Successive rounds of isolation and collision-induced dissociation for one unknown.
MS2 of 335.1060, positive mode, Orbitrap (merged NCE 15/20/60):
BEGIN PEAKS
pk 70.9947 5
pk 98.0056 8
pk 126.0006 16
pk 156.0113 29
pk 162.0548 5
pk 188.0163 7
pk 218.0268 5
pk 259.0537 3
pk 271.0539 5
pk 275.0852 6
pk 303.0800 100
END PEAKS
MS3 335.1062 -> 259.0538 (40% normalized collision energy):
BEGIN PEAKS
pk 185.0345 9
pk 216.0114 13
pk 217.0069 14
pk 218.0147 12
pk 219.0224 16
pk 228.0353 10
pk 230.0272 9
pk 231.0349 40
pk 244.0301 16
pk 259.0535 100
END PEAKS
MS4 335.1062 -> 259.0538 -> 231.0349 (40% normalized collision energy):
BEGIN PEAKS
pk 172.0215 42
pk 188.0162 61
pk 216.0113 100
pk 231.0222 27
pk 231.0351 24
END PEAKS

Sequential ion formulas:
C16H19N2O4S+ -(C3H8O2)-> C13H11N2O2S+ -(CH2N)-> C12H9NO2S+
1. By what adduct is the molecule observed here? [M+H]+
2. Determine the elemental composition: C16H18N2O4S
3. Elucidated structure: C1C(C)Oc2ccc(OC)cc2N1C(=O)c1scnc1COC
